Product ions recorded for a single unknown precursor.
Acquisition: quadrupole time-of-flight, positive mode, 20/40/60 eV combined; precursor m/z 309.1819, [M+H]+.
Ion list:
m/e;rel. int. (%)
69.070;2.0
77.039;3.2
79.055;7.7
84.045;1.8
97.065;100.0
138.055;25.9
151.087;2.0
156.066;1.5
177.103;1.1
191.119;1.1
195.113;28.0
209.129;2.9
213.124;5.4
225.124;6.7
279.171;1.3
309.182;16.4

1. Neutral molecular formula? C16H24N2O4
2. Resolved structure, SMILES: C(=O)(c1cc(CCC)on1)N1CC(C)OC2(CCCOC2)C1
